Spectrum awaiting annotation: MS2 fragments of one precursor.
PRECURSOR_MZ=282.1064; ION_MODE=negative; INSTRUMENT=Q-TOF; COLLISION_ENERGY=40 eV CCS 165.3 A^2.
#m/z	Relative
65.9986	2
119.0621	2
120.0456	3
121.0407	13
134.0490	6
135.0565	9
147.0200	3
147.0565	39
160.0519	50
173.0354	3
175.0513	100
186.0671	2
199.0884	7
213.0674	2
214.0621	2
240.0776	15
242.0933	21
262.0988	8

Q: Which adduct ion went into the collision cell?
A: [M-H]-
Q: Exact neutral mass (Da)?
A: 283.1132
Q: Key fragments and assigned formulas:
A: 262.0988 C13H13FN3O2-, 242.0933 C13H12N3O2-, 175.0513 C9H7N2O2-, 160.0519 C8H6N3O-, 147.0565 C8H7N2O-, 135.0565 C7H7N2O-, 134.0490 C7H6N2O-, 121.0407 C6H5N2O-
Q: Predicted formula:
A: C13H15F2N3O2
Q: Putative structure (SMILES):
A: O=C(c1cc(=O)[nH]c(C2CC2)n1)N1CCCC1C(F)F
